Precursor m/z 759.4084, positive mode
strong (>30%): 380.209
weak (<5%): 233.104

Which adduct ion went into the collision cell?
[2M+H]+
Neutral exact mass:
379.2008
State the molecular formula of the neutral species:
C21H25N5O2
Fragment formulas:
380.209 C21H26N5O2+
Elucidated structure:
C1CN(C(=O)c2nc(-c3cnn(C)c3)oc2C)C(c2ccc(CC)cc2)CN1
Instrument:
Bruker timsTOF Pro 2
Collision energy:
20 eV
CCS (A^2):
286.4
